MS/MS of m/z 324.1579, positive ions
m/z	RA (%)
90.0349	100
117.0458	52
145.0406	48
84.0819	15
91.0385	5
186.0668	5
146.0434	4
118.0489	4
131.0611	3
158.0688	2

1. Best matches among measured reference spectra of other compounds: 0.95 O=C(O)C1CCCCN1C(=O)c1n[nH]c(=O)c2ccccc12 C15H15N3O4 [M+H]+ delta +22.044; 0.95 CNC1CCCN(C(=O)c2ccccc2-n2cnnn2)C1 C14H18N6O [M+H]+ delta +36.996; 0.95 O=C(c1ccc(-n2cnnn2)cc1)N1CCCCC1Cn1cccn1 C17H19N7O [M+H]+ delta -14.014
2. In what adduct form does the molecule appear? [M+H]+
3. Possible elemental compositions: C10H22ClF4N5 (+2.0 ppm), C12H25N3O5S (-2.7 ppm), C16H17N7O (+3.6 ppm), C8H18F5N7O (+4.1 ppm), C11H23FN5O3P (-5.0 ppm); 34 CHNOPSFCl formulas within 10 ppm
4. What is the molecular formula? C16H17N7O
5. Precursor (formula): C16H18N7O+
6. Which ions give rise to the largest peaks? 145.0406 C8H5N2O+, 131.0611 C8H7N2+, 117.0458 C7H5N2+, 90.0349 C6H4N+, 84.0819 C5H10N+
7. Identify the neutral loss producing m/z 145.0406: C8H13N5
8. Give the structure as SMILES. O=C(c1ccccc1-n1cnnn1)N1CCCC1Cn1cccn1
9. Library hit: 1-(2-{2-[(1H-pyrazol-1-yl)methyl]pyrrolidine-1-carbonyl}phenyl)-1H-1,2,3,4-tetrazole
10. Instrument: Bruker timsTOF Pro 2
11. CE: 60 eV
12. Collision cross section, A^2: 168.6
